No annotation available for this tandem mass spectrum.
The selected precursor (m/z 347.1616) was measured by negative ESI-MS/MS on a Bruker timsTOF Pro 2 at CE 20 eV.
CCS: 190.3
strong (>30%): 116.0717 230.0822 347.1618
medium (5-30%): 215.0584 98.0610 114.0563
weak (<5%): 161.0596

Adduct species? [M-H]-
Predicted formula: C18H24N2O5
Predicted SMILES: COc1ccc2oc(C(C)NC(=O)N3CC(O)CC3CO)c(C)c2c1
